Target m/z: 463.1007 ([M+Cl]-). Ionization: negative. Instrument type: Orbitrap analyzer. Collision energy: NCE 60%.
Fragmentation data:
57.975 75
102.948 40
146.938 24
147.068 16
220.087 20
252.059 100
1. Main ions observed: 220.087 C14H10N3-
2. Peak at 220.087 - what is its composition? C14H10N3-
3. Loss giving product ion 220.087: C10H10ClNO2S
4. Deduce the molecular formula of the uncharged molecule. C24H20N4O2S
5. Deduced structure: c1cc(NC(C)=O)ccc1C(=O)CSc1nnc(-c2ccccc2)n1-c1ccccc1
6. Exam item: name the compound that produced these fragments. N-(4-{[(4,5-diphenyl-4H-1,2,4-triazol-3-yl)sulfanyl]acetyl}phenyl)acetamide
